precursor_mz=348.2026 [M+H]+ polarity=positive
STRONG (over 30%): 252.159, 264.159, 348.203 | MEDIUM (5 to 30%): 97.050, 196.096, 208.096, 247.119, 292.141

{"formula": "C17H25N5O3", "fragments": "292.141 C13H18N5O3+, 264.159 C15H22NO3+, 252.159 C14H22NO3+, 208.096 C11H14NO3+, 196.096 C10H14NO3+", "neutral_losses": "C4H8 (butene) to 292.141", "groups": "amide; benzene ring", "smiles": "CCOc1cc(CNc2ncn[nH]2)ccc1OCC(=O)NC(C)(C)C", "instrument": "Orbitrap ID-X", "collision_energy": "15% (normalized)"}
